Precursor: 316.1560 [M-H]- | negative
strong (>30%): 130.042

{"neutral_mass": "317.1627", "formula": "C18H23NO4", "fragments": "130.042 C9H6O-", "smiles": "CC(C)COC1CCN(Cc2ccc3oc(C(=O)O)cc3c2)C1", "instrument": "Bruker timsTOF Pro 2", "collision_energy": "40 eV", "ccs": "220.3"}
